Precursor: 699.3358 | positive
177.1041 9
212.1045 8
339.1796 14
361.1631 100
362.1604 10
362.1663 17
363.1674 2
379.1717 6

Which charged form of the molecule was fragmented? [2M+Na]+
Deduce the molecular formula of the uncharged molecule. C19H22N4O2
Which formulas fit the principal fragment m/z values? 361.1631 C19H22N4NaO2+, 177.1041 C10H13N2O+
Groups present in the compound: amide; benzene ring; indole; pyrazole
Annotated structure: c12ccccc1c(CC(=O)Nc1cc(C3CCOCC3)[nH]n1)cn2C
Instrument: Bruker timsTOF Pro 2
Collision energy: 60 eV
Collision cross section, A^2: 268.4
